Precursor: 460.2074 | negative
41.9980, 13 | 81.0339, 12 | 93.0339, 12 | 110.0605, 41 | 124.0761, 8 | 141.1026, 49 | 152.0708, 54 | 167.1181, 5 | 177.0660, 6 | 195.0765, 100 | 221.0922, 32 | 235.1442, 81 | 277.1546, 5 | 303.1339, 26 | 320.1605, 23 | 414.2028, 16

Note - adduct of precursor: [M+HCOO]-
MolecularFormula: C22H29N3O5
Q: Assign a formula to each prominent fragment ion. 320.1605 C16H22N3O4-, 303.1339 C16H19N2O4-, 235.1442 C13H19N2O2-, 221.0922 C11H13N2O3-, 195.0765 C9H11N2O3-, 152.0708 C8H10NO2-, 141.1026 C7H13N2O-, 110.0605 C6H8NO-
Characteristic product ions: 41.9980 = cyanate
Candidate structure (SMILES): COC(=O)c1c(C)[nH]c(C(=O)N2CCC(CC(=O)NCc3ccc(C)o3)CC2)c1C
Which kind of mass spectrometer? Orbitrap ID-X
Which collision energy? 60% (normalized)
